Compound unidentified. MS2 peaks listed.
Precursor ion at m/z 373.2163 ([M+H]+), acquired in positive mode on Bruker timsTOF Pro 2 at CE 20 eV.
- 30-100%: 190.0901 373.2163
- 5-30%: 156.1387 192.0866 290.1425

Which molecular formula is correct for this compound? C18H32N2O4S. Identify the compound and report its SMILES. CCCS(=O)(=O)N1CCCCC1C(=O)N1CCCC2(CCOCC2)C1.
